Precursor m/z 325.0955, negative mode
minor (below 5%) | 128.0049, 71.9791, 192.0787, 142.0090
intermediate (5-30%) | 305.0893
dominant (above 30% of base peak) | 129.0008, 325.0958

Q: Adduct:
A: [M-H]-
Q: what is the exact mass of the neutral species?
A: 326.1024
Q: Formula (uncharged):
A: C11H17F3N4O2S
Q: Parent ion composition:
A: C11H16F3N4O2S-
Q: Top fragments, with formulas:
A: 305.0893 C11H15F2N4O2S-
Q: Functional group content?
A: amide; thioether; trifluoromethyl
Q: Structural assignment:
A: CC(C)CN(CC(F)(F)F)C(=O)CSc1n[nH]c(=O)n1C
Q: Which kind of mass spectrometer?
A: Bruker timsTOF Pro 2
Q: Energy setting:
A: 20/40/60 eV combined
Q: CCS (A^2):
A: 165.6
